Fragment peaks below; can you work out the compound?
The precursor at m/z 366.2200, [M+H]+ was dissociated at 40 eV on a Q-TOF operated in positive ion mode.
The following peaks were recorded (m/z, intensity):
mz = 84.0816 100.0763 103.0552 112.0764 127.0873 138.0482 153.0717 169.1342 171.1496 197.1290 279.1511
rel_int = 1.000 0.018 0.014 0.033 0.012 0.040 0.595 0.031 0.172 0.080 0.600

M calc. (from [M+H]+): 366.2200 - 1.0073 = 365.2127 Da
Elemental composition C19H28FN3O3 (+3.4 ppm, RDBE 7), picked from 35 formulas within 10 ppm.
Given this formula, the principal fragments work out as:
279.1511 C15H20FN2O2+, loss of morpholine (C4H9NO)
171.1496 C9H19N2O+, loss of C10H10FNO2
169.1342 C9H17N2O+, loss of C10H12FNO2
153.0717 C9H10FO+, loss of C10H19N3O2
112.0764 C6H10NO+, loss of C13H19FN2O2
84.0816 C5H10N+, loss of C14H19FN2O3
Output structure COc1ccc(CCNC(=O)N2CCCC2CN2CCOCC2)cc1F, formula C19H28FN3O3.
